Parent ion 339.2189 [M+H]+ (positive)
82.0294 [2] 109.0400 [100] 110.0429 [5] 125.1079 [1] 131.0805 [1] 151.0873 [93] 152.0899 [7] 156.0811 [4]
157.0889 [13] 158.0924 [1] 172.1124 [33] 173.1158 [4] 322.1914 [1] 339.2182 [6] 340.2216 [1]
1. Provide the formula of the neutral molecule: C20H26N4O
2. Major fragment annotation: 172.1124 C12H14N+, 151.0873 C8H11N2O+, 109.0400 C5H5N2O+
3. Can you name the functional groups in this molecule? amide; benzene ring; indole; pyrazole
4. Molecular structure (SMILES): Cc1cccc2c(CCNC(=O)c3cnn(C(C)C)c3C)cn(C)c12
5. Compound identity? N-[2-(1,7-dimethyl-1H-indol-3-yl)ethyl]-5-methyl-1-(propan-2-yl)-1H-pyrazole-4-carboxamide
6. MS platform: Bruker timsTOF Pro 2
7. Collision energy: 20/40/60 eV combined
8. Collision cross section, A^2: 182.8
